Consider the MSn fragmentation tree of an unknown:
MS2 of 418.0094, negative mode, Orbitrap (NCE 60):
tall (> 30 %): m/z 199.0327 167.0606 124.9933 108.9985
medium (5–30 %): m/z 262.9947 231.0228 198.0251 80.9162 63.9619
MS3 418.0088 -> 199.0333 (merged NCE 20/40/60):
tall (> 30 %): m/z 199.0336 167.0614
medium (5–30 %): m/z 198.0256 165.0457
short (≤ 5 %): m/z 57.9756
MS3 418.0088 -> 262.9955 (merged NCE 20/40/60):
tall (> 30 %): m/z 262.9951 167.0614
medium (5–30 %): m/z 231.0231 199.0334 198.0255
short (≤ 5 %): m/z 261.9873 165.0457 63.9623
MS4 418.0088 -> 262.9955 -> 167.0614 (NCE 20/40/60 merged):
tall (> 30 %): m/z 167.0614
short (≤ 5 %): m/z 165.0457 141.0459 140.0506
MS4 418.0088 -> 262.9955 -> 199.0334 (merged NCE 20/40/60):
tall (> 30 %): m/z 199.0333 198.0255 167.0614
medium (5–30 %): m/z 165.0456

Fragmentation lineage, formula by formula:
C18H13ClN3O3S2- -(C7H6ClNO)-> C11H7N2O2S2-
So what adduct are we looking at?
[M-H]-
Composition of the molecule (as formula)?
C18H14ClN3O3S2
What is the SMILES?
O=C(Nc1ccccc1)NS(=O)(=O)c1cnccc1Sc1ccccc1Cl
